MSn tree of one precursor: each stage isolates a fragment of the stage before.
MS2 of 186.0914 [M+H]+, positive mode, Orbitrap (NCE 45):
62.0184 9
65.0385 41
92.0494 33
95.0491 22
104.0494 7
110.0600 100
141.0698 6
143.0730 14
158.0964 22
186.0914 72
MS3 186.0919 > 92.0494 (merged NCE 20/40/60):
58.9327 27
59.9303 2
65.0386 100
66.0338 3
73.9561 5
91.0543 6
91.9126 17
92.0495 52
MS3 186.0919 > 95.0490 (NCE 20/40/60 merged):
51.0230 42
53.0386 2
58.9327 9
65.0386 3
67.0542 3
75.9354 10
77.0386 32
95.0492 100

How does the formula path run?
C12H12NO+ -(C6H6O)-> C6H6N+
Formula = C12H11NO
Class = Pyridines and derivatives / Hydropyridines
Smiles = c1c(C)ccc(=O)n1-c1ccccc1
Name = Pirfenidone
